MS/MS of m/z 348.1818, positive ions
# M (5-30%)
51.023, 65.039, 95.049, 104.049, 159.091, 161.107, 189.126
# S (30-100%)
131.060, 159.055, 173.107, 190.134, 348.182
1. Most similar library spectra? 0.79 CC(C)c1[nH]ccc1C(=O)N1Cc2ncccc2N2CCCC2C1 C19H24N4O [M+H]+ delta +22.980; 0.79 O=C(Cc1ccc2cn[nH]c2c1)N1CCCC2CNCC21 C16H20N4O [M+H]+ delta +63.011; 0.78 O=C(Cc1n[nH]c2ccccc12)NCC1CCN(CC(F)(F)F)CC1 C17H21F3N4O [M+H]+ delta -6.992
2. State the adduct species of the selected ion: [M+H]+
3. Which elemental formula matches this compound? C20H21N5O
4. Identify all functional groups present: amide, benzene ring, pyridine, pyrrolidine, pyrazole
5. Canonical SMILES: O=C(Cc1[nH]nc2ccccc12)N1Cc2ncccc2N2CCCC2C1
6. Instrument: Orbitrap ID-X, MSn scans merged into one pseudo-MS2
7. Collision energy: NCE 20/40/45/60 merged
